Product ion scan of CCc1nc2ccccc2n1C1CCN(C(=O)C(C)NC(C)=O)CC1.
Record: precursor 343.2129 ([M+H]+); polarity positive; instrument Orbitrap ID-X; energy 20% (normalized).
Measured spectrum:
343.2122:100[C19H27N4O2+] 84.0802:27[C5H10N+] 147.0911:20[C9H11N2+]
